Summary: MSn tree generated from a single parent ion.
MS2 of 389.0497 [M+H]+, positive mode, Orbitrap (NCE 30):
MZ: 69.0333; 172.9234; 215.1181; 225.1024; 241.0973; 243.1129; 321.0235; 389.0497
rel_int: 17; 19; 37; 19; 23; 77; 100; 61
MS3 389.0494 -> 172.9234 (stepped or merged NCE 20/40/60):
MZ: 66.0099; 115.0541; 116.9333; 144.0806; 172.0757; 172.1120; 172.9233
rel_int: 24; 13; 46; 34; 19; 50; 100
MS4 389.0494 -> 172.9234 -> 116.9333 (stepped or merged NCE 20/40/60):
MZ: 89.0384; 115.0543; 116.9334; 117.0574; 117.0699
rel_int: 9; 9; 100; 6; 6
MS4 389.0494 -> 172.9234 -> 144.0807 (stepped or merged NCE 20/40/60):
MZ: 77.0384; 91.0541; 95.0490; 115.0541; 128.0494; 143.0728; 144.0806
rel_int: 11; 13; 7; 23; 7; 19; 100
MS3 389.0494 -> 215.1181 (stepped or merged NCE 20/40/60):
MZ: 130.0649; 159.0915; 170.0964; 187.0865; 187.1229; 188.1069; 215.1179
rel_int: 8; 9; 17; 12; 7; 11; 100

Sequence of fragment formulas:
C18H18BrN2O3+ -(C13H16N2O)-> C5H2BrO2+ -(C2O2)-> C3H2Br+
C18H18BrN2O3+ -(C5H3BrO2)-> C13H15N2O+
Formula: C18H17BrN2O3
Smiles: O=C(Nc1ccc2c(c1)N(C(=O)C1CC1)CCC2)c1ccc(Br)o1
